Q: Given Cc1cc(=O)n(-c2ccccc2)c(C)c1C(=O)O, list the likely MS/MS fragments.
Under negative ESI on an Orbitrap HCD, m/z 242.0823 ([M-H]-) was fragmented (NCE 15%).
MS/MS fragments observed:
# major (>30%)
183.0683 [C12H9NO-]	198.0917 [C13H12NO-]
# moderate (5-30%)
206.0816	242.0816 [C14H12NO3-]
